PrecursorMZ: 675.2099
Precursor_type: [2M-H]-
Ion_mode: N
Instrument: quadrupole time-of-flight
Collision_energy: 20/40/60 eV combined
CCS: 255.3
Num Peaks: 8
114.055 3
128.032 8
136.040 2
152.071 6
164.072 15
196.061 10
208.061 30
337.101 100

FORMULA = C16H16F2N2O4
GROUPS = carboxylic acid; amide; lactam; benzene ring; aryl fluoride
SMILES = c1c(F)cc(F)cc1N1CC(C(=O)NC2(C(=O)O)CCC2)CC1=O
